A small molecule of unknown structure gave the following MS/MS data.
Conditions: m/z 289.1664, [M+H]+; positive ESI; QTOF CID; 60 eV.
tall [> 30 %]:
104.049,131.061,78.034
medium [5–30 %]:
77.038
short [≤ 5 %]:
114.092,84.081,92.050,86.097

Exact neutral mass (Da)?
288.1586
What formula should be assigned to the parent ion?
C15H21N4O2+
Major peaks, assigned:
131.061 C8H7N2+; 114.092 C6H12NO+; 104.049 C7H6N+; 84.081 C5H10N+; 78.034 C5H4N+
What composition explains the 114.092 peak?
C6H12NO+
Lost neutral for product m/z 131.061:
C7H14N2O2
Assigned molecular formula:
C15H20N4O2
What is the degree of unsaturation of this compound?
8
List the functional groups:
amide, tertiary amine, pyridine, morpholine, pyrazole
Structure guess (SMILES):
CCN1CCOC(C(=O)NCc2cnn3ccccc23)C1
